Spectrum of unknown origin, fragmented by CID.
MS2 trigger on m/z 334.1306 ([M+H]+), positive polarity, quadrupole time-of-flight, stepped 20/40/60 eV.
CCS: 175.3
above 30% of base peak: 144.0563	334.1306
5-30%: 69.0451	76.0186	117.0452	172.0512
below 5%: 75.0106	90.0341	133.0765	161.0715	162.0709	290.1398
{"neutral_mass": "333.1226", "precursor_ion": "C18H16N5O2+", "fragments": "172.0512 C9H6N3O+, 144.0563 C8H6N3+, 117.0452 C7H5N2+, 76.0186 C5H2N+, 69.0451 C3H5N2+", "formula": "C18H15N5O2", "rdbe": "14", "groups": "amide; lactam; benzene ring; pyridine; pyrazole", "smiles": "C1(=O)CN(C(=O)c2cc(-n3cccn3)ccn2)c2ccccc2N1C"}
